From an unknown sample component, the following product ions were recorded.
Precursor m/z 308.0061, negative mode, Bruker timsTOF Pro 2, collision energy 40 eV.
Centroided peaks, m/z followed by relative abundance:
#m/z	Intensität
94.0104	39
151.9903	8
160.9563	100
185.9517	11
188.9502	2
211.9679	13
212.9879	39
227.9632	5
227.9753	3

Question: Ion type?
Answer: [M-H]-
Question: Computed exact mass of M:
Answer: 309.0135
Question: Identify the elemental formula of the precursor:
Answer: C12H10Cl2F2NO2-
Question: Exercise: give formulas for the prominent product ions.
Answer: 227.9632 C9H4Cl2NO2-, 212.9879 C10H7Cl2O-, 211.9679 C9H4Cl2NO-, 185.9517 C7H2Cl2NO-, 160.9563 C6H3Cl2O-, 151.9903 C7H3ClNO-
Question: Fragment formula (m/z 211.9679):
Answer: C9H4Cl2NO-
Question: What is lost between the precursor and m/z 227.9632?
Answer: C3H6F2
Question: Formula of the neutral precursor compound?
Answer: C12H11Cl2F2NO2
Question: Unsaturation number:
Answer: 6
Question: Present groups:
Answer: amide, benzene ring, aryl chloride
Question: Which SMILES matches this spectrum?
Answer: O=C(NC1CCCOc2c1ccc(Cl)c2Cl)C(F)F
